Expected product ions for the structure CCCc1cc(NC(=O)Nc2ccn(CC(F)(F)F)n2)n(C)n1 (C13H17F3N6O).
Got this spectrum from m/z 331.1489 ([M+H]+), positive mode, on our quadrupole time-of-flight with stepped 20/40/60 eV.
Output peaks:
large (>30%): 166.0593 [C5H7F3N3+], 166.0982 [C8H12N3O+]
medium (5-30%): 96.0559 [C4H6N3+], 124.0510 [C5H6N3O+], 146.0529 [C5H6F2N3+], 331.1499 [C13H18F3N6O+]
small (<5%): 83.0486, 122.0351 [C5H4N3O+], 137.0587, 140.1189 [C7H14N3+]
Collision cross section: 174.3
